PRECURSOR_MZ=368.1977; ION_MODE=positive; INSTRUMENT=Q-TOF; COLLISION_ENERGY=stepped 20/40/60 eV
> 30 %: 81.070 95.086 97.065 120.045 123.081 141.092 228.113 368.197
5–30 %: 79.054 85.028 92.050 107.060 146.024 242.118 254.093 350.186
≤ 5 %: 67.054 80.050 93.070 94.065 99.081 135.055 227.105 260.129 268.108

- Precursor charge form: [M+H]+
- Neutral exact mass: 367.1896
- Formula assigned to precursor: C21H26N3O3+
- What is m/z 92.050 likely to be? C6H6N+
- Neutral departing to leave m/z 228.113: C8H12O2
- So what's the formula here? C21H25N3O3
- Degrees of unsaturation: 11
- What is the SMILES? O=C(CCC1CCCCO1)Nc1ccc(C(=O)NCc2ccncc2)cc1
